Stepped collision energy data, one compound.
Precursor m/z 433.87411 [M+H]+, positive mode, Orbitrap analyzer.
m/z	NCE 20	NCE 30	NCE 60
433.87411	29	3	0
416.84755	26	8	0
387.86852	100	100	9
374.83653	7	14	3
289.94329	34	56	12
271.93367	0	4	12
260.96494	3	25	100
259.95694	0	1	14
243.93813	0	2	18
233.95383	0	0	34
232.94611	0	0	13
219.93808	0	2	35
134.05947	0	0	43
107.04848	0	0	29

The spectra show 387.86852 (C8H8I2NO+) as the strongest signal at low energy, with 260.96494 (C8H8INO+) taking its place at high energy.
Q: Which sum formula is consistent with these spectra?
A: C9H9I2NO3
Q: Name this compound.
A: 3,5-Diiodo-L-tyrosine
Q: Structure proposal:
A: NC(Cc1cc(I)c(O)c(I)c1)C(=O)O
